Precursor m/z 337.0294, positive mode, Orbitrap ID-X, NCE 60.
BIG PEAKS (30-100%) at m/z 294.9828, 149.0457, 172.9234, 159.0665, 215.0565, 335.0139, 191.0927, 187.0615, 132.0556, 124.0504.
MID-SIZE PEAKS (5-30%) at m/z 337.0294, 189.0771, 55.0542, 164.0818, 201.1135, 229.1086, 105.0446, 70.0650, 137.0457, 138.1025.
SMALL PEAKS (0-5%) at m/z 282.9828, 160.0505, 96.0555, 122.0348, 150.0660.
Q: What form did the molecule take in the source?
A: [M+H]+
Q: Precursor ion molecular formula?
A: C13H14BrN4O2+
Q: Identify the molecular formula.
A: C13H13BrN4O2
Q: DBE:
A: 9
Q: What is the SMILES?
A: O=C(Nc1cnc(N2CCCC2)nc1)c1ccc(Br)o1
